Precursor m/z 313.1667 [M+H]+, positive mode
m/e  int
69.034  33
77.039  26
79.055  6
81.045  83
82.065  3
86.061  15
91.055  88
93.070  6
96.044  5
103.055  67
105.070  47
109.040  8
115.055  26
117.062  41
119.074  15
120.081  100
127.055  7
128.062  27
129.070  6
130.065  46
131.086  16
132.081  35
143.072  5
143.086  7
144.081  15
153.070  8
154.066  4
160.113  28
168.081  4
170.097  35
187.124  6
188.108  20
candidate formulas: C14H29FO2S2 (+0.4 ppm), C17H20N4O2 (+2.6 ppm), C13H26ClFN2O3 (-7.0 ppm), C11H25ClN4O4 (+9.6 ppm), C14H21F5N2 (-9.8 ppm); 31 CHNOPSFCl formulas within 10 ppm
formula: C17H20N4O2
fragments: 120.081 C8H10N+; 105.070 C8H9+; 103.055 C8H7+; 91.055 C7H7+; 81.045 C4H5N2+
diagnostic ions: 91.055 = benzyl/tropylium, 77.039 = phenyl
groups: amide; lactam; benzene ring; pyrazole
smiles: O=C(Cc1ccn[nH]1)NC(CN1CCCC1=O)c1ccccc1
instrument: Bruker timsTOF Pro 2
collision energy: 60 eV
ccs: 173.2
